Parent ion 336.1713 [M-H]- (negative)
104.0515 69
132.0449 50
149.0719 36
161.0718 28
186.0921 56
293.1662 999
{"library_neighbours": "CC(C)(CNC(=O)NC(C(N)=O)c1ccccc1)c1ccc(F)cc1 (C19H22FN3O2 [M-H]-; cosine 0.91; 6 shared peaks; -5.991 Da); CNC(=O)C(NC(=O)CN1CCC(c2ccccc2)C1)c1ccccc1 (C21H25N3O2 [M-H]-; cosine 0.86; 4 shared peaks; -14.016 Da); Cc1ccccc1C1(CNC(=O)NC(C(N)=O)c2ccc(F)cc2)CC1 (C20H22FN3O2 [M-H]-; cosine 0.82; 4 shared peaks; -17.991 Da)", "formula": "C20H23N3O2", "smiles": "Cc1ccccc1C1(CNC(=O)NC(C(N)=O)c2ccccc2)CC1", "instrument": "Bruker timsTOF Pro 2", "collision_energy": "20/40/60 eV combined", "ccs": "185.1"}
